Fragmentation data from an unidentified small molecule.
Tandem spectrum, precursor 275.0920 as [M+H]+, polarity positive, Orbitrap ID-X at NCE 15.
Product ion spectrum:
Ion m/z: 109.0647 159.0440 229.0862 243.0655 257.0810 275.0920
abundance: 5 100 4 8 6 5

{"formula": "C15H14O5", "smiles": "COC1=CC(=O)OC(C=Cc2ccc3c(c2)OCO3)C1", "name": "Methysticin"}
